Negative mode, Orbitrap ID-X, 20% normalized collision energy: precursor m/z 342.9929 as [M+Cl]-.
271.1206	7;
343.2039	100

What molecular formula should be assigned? C13H10Cl2N4O. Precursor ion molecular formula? C13H10Cl3N4O-.
